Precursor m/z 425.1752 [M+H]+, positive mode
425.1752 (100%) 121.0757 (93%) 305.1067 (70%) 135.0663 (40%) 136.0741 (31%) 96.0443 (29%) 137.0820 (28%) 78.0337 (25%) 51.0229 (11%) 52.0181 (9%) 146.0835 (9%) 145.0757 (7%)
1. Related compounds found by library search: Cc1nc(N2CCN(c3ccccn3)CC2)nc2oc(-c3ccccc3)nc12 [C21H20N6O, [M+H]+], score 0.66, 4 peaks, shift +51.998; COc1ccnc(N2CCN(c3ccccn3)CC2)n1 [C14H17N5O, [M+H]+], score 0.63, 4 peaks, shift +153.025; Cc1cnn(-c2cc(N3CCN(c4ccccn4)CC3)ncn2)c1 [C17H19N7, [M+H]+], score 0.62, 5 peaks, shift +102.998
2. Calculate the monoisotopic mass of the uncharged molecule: 424.1681
3. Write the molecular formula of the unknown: C21H24N6O2S
4. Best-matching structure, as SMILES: CCc1ccc(S(=O)(=O)c2cnc(N3CCN(c4ccccn4)CC3)nc2N)cc1
5. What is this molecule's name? 5-(4-ETHYLBENZENESULFONYL)-2-[4-(PYRIDIN-2-YL)PIPERAZIN-1-YL]PYRIMIDIN-4-AMINE
6. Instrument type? Orbitrap ID-X, MSn scans merged into one pseudo-MS2
7. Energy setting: NCE 20/40/45/60 merged
